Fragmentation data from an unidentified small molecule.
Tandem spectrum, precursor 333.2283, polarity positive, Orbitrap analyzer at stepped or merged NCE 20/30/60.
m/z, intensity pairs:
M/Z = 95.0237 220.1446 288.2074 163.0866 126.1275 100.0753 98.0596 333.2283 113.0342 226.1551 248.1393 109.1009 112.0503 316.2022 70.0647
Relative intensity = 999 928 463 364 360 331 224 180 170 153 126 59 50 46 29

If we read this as [M+H]+, the neutral should be 333.2283 - 1.0073 = 332.2210 Da.
Note: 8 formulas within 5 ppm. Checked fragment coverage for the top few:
C18H28N4O2 -0.6 ppm, 100%
C13H29ClN8 +2.0 ppm, 48%
C11H28N10S -2.7 ppm, 18%
C11H25FN10O +4.0 ppm, 69%
C15H29FN4O3 -4.0 ppm, 44%
The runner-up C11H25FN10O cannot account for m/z 288.2074, which C18H28N4O2 explains as C17H26N3O+.
Top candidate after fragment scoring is C18H28N4O2 at -0.6 ppm with RDBE 7.
The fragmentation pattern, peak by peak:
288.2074 C17H26N3O+, loss of formamide (or NH3 + CO) (CH3NO)
220.1446 C12H18N3O+, loss of C6H11NO
163.0866 C9H11N2O+, loss of C9H18N2O
126.1275 C8H16N+, loss of C10H13N3O2
95.0237 C4H3N2O+, loss of C14H26N2O
Which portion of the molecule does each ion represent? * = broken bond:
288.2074 *C1(NC(=O)c2ccnn2C2CCCC2)CCC(C)(C)CC1
220.1446 *n1nccc1C(=O)NC1(*)CCC(C)(C)CC1
163.0866 *C(=O)c1ccnn1C1CCCC1
126.1275 *NC1(*)CCC(C)(C)CC1
Note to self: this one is CC1(C)CCC(NC(=O)c2ccnn2C2CCCC2)(C(N)=O)CC1, C18H28N4O2.
